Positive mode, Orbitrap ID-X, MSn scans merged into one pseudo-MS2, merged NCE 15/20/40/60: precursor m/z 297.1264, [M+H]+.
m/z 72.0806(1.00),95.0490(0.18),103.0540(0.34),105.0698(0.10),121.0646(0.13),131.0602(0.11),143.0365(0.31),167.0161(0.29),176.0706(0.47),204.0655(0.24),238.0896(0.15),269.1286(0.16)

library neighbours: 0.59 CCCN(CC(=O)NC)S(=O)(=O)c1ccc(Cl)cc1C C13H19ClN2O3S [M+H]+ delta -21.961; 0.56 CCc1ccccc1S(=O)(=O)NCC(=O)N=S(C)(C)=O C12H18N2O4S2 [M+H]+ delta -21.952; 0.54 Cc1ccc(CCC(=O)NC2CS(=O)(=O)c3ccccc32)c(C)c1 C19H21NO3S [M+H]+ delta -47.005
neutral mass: 296.1195
formula: C14H20N2O3S
smiles: C=Cc1ccc(S(=O)(=O)N(CCC)CC(=O)NC)cc1
